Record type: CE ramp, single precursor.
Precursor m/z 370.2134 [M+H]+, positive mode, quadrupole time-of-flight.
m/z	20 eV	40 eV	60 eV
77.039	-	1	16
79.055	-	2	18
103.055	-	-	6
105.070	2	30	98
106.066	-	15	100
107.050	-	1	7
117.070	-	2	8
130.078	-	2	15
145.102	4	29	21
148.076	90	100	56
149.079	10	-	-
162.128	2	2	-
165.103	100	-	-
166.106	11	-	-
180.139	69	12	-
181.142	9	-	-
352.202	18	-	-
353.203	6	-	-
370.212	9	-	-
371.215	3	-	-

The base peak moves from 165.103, C9H13N2O+, at the lowest energy to 106.066, C7H8N+, at the highest.
1. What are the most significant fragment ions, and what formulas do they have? 352.202 C21H26N3O2+; 180.139 C11H18NO+; 165.103 C9H13N2O+; 148.076 C9H10NO+; 145.102 C11H13+; 130.078 C10H10+; 106.066 C7H8N+; 105.070 C8H9+
2. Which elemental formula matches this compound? C21H27N3O3
3. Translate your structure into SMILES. CC(=O)Nc1cccc(CNC(=O)NCC(CO)Cc2ccc(C)cc2)c1
